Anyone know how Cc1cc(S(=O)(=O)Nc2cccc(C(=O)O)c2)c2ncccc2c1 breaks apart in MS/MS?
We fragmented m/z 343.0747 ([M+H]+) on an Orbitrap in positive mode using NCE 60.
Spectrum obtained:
92.0492:6[C6H6N+] 110.0598:6[C6H8NO+] 115.0540:23 120.0442:11[C7H6NO+] 134.0599:4 137.0471:26[C7H7NO2+] 141.0572:15 142.0650:100[C10H8N+] 143.0728:12[C10H9N+] 160.0757:7
